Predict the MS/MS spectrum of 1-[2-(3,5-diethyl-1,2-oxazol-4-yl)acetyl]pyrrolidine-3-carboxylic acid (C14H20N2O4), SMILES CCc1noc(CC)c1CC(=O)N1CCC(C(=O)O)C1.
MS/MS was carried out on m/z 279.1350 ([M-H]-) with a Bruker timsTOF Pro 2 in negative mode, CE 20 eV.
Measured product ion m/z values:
81.0357 2; 108.0448 5; 114.0554 100; 115.0537 2; 235.1466 8; 279.1337 39
Ion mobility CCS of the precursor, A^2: 178.6
